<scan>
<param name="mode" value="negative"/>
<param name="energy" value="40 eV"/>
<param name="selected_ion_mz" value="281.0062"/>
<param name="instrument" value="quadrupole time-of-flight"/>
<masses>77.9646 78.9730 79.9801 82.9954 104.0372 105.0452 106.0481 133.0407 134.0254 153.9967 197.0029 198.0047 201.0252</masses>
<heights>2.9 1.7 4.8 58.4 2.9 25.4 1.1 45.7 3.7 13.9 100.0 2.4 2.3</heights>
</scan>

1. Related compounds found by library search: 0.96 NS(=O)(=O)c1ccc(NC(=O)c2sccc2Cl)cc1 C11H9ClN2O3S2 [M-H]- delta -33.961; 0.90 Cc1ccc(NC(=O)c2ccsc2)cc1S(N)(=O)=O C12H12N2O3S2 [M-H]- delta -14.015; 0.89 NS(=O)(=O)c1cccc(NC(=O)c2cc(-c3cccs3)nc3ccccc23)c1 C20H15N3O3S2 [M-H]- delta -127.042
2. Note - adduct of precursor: [M-H]-
3. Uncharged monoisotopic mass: 282.0133
4. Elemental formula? C11H10N2O3S2
5. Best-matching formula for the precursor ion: C11H9N2O3S2-
6. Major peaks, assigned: 197.0029 C7H5N2O3S-, 153.9967 C6H4NO2S-, 82.9954 C4H3S-
7. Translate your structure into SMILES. NS(=O)(=O)c1ccc(NC(=O)c2cccs2)cc1
